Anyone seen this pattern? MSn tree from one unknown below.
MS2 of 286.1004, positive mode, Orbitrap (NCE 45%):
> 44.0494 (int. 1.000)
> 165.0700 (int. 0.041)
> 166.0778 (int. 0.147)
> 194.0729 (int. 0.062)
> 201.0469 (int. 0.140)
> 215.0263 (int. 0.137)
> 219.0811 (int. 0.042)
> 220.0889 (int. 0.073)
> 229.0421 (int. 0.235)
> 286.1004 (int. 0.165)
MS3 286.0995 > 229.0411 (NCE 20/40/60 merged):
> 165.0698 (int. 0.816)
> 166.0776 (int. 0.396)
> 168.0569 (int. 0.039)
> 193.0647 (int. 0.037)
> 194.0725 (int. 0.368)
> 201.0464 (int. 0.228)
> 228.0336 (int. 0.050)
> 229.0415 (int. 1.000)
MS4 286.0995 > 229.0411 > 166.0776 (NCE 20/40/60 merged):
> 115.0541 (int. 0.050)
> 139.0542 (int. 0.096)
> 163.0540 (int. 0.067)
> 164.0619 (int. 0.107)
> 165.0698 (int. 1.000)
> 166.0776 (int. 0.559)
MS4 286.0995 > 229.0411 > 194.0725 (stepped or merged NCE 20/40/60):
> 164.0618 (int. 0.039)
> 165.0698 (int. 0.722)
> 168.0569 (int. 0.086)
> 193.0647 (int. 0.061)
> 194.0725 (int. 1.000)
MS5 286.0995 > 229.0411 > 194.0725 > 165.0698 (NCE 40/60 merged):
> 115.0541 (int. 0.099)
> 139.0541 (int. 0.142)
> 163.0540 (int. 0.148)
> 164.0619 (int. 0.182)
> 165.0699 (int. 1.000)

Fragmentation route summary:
C17H17ClNO+ -(C3H7N)-> C14H10ClO+ -(CClO)-> C13H10+
C17H17ClNO+ -(C3H7N)-> C14H10ClO+ -(Cl)-> C14H10O+ -(CHO)-> C13H9+
Q: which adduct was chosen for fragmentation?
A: [M+H]+
Q: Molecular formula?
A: C17H16ClNO
Q: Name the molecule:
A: Asenapine
Q: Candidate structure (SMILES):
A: CN1CC2c3ccccc3Oc3ccc(Cl)cc3C2C1
